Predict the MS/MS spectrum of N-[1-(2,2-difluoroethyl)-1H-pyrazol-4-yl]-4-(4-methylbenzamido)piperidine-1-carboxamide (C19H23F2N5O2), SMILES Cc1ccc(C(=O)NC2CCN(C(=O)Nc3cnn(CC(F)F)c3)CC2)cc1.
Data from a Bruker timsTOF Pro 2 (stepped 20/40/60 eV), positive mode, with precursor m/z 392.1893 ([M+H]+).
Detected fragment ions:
m/z 119.0503|100; 245.1294|34; 91.0553|22; 392.1896|5.
Ion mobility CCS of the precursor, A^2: 195.1
